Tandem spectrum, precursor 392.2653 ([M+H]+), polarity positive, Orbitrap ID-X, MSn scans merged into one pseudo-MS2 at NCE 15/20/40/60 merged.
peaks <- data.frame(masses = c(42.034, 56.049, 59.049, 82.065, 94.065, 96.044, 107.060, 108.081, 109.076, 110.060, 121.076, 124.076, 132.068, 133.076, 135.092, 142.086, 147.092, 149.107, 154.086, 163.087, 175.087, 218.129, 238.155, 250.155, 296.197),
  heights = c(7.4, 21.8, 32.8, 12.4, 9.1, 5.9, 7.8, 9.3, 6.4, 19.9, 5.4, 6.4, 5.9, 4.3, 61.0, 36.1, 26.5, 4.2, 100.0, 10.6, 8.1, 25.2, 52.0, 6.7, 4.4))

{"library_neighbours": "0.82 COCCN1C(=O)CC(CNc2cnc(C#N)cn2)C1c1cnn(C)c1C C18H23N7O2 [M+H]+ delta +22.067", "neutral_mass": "391.2583", "candidate_formulas": "C18H35F2N5S (-0.3 ppm), C20H33N5O3 (-0.8 ppm), C14H34N9O2P (+1.8 ppm), C20H36ClF2N3 (+3.7 ppm), C17H34FN5O4 (-3.7 ppm); 9 CHNOPSFCl formulas within 5 ppm", "formula": "C20H33N5O3", "fragments": "238.155 C12H20N3O2+; 154.086 C8H12NO2+; 135.092 C8H11N2+", "rdbe": "7", "smiles": "C(C)C1(C)CN(C(=O)NCC2CC(=O)N(CCOC)C2c2cnn(C)c2C)C1"}
